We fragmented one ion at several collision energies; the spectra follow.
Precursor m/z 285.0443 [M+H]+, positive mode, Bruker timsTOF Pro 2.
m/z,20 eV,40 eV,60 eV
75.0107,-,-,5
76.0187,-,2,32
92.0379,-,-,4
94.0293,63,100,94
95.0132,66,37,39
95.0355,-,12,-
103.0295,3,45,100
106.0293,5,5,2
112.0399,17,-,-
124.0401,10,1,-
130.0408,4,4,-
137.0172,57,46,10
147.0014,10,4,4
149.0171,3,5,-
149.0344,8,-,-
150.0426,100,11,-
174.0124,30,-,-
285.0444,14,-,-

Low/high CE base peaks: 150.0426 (C7H6N2O2+) / 103.0295 (C6H3N2+).
Question: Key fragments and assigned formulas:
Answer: 174.0124 C8H4N3S+; 150.0426 C7H6N2O2+; 137.0172 C6H5N2S+; 103.0295 C6H3N2+; 76.0187 C5H2N+
Question: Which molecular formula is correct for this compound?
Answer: C13H8N4O2S
Question: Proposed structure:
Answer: N#Cc1ccc(SCc2noc(-c3ccco3)n2)nc1
Question: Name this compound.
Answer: 6-({[5-(furan-2-yl)-1,2,4-oxadiazol-3-yl]methyl}sulfanyl)pyridine-3-carbonitrile
